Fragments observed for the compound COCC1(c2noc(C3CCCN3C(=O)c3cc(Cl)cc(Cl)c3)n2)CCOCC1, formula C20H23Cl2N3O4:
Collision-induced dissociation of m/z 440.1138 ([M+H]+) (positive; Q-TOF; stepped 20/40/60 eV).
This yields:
major [> 30 %] | 172.9560 [C7H3Cl2O+],242.0139 [C11H10Cl2NO+]
moderate [5–30 %] | 171.1134 [C8H15N2O2+],144.9612 [C6H3Cl2+],440.1141 [C20H24Cl2N3O4+]
minor [≤ 5 %] | 270.0085
Ion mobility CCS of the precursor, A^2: 204.6
